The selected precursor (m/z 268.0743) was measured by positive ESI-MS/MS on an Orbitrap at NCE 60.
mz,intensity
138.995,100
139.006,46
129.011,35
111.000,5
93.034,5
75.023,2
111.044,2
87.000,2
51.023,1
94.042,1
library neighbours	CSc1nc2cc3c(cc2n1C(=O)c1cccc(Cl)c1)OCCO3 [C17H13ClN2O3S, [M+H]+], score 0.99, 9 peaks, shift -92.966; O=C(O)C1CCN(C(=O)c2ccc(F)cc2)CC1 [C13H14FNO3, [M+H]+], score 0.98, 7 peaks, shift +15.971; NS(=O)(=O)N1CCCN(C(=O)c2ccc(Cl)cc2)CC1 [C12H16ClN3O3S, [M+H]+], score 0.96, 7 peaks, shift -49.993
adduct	[M+H]+
formula	C13H14ClNO3
fragments	138.995 C7H4ClO+; 111.000 C6H4Cl+; 93.034 C6H5O+
smiles	O=C(O)C1CCN(C(=O)c2ccc(Cl)cc2)CC1
